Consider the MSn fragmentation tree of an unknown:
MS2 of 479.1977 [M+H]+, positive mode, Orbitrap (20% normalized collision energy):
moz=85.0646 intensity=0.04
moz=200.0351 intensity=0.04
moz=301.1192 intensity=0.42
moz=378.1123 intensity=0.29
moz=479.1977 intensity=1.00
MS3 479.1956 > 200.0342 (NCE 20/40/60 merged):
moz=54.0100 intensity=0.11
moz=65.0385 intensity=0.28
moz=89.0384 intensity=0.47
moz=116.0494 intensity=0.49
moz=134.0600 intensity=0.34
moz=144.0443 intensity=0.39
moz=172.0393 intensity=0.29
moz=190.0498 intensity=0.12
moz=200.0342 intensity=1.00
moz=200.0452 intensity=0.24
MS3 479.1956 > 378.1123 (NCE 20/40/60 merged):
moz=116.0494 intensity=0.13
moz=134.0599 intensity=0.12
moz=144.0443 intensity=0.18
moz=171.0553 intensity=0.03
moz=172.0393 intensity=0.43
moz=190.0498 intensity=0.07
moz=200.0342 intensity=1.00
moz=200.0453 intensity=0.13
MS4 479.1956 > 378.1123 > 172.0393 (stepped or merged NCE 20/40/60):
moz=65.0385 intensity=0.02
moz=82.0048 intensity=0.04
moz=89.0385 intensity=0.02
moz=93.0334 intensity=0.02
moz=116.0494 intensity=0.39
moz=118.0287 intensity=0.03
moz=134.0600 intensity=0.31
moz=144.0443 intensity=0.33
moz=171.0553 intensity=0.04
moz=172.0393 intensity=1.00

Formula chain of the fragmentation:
C30H27N2O4+ -(C19H21NO)-> C11H6NO3+
C30H27N2O4+ -(C5H11NO)-> C25H16NO3+ -(C15H10O)-> C10H6NO2+
1. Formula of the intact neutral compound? C30H26N2O4
2. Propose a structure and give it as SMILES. O=C(NCC1CCCO1)c1cccc(N2C(=O)C3C4c5ccccc5C(c5ccccc54)C3C2=O)c1
